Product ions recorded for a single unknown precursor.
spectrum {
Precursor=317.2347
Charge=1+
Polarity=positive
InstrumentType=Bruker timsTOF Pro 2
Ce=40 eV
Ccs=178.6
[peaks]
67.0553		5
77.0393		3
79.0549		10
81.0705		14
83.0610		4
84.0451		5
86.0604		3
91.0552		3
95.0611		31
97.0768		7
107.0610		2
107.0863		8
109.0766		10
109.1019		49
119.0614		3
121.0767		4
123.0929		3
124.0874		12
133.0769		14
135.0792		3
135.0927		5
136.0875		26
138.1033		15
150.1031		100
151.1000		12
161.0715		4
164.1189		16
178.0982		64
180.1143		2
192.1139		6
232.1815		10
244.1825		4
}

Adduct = [M+H]+
Formula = C18H28N4O
Smiles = n1(C)nccc1C1C(NC2CCC3(CC2)CC3)CCC(=O)N1C
